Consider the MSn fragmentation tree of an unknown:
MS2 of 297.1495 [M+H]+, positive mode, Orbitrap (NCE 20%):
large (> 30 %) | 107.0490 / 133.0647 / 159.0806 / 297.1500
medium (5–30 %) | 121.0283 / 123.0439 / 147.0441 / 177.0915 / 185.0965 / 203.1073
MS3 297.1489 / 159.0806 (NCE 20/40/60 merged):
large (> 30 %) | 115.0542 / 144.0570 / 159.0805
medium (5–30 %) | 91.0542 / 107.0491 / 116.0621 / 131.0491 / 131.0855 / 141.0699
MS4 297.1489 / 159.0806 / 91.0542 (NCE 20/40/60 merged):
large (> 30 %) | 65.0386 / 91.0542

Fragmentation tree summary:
C19H21O3+, minus C8H10O2 gives C11H11O+, minus C4H4O gives C7H7+
Question: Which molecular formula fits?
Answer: C19H20O3
Question: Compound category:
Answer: Linear diarylheptanoids
Question: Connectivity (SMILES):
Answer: O=C(C=Cc1ccc(O)cc1)CCCCc1ccc(O)cc1
